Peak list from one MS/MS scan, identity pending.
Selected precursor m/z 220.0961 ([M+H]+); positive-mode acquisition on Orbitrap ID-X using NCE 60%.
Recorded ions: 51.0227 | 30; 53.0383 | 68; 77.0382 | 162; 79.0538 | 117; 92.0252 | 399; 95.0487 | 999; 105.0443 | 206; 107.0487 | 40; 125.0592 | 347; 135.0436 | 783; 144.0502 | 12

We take [M+H]+, so the intact neutral weighs 220.0961 - 1.0073 = 219.0888 Da.
Only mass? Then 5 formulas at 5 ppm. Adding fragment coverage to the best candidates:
C7H14ClN5O +0.6 ppm, 63%
C6H14N5O2P +1.4 ppm, 93%
C12H13NO3 -3.3 ppm, 93%
Candidate C12H13NO3 preferred (-3.3 ppm, RDBE 7); candidates such as C6H14N5O2P achieve the same coverage only with more heteroatom kinds.
Interpreting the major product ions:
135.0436 C8H7O2+, loss of C4H7NO; methylenedioxybenzyl or methoxybenzoyl
107.0487 C7H7O+, loss of C5H7NO2
95.0487 C6H7O+, loss of C6H7NO2
92.0252 C6H4O+, loss of C6H10NO2
79.0538 C6H7+, loss of C6H7NO3
77.0382 C6H5+, loss of C6H9NO3; phenyl
53.0383 C4H5+, loss of C8H9NO3
These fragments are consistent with aniracetam, C12H13NO3 (c1cc(C(=O)N2CCCC2=O)ccc1OC).
